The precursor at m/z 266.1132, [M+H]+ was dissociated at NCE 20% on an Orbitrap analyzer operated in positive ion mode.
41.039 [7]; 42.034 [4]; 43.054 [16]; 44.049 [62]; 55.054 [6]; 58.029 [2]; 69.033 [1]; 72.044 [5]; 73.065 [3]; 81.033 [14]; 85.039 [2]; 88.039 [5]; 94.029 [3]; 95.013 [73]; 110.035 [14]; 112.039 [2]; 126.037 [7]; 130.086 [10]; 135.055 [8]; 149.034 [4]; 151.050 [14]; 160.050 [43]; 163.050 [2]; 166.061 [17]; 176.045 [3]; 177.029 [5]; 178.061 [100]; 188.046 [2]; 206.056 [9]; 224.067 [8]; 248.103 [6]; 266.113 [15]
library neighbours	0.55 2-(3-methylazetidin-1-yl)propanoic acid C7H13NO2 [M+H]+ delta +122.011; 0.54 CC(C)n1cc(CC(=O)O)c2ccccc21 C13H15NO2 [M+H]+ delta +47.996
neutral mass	265.1063
formula	C12H15N3O4
groups	amide; furan
smiles	CCCOCC(=O)NCc1noc(-c2ccco2)n1
